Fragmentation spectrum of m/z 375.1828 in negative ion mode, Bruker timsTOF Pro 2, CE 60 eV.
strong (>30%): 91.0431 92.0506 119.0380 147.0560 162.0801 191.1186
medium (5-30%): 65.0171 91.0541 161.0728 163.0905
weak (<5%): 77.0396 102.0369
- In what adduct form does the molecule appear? [M-H]-
- Precursor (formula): C22H23N4O2-
- Identify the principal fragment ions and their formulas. 191.1186 C11H15N2O-, 162.0801 C9H10N2O-, 91.0431 C6H5N-
- Give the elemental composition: C22H24N4O2
- What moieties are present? amide, benzene ring, pyrazole
- Structure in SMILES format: CCN(CC)C(=O)c1ccc(NC(=O)c2cnn(Cc3ccccc3)c2)cc1
- Name: 1-benzyl-N-[4-(diethylcarbamoyl)phenyl]-1H-pyrazole-4-carboxamide
